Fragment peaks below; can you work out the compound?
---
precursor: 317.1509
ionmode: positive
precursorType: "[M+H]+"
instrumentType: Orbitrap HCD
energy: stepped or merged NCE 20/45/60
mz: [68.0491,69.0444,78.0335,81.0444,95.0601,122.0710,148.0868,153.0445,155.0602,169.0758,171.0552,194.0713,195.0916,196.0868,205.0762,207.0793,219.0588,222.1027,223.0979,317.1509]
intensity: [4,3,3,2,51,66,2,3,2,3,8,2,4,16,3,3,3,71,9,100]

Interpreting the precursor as [M+H]+ gives M = 317.1509 - 1.0073, i.e. 316.1436 Da.
A 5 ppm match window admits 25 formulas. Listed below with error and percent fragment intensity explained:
C18H16N6 -0.1 ppm, 96%
C10H17F5N6 +0.4 ppm, 57%
C10H20N8O2S +2.0 ppm, 93%
C15H17FN6O -3.7 ppm, 98%
Coverage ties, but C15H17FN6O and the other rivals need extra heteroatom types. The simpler C18H16N6 is right (-0.1 ppm; RDBE 14).
With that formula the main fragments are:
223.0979 C13H11N4+, loss of C5H6N2
222.1027 C14H12N3+, loss of C4H5N3
196.0868 C12H10N3+, loss of C6H7N3
122.0710 C6H8N3+, loss of C12H9N3
68.0491 C4H6N+, loss of C14H11N5
Annotated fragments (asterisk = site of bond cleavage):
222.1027 *CCN(CC*)c1nc2ccccc2cc1C#N
Result: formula C18H16N6, SMILES N#Cc1cc2ccccc2nc1N1CCN(c2ccncn2)CC1
